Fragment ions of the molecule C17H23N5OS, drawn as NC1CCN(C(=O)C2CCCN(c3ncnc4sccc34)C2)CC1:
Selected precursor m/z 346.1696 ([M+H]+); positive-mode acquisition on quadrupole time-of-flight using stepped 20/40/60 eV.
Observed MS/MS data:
67.0544 : 6, 84.0809 : 2, 94.0653 : 14, 135.0016 : 8, 153.0123 : 23, 164.0284 : 8, 176.0278 : 3, 190.0439 : 11, 218.0752 : 17, 228.0594 : 6, 246.0703 : 78, 248.0680 : 6, 346.1701 : 100
CCS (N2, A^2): 181.3
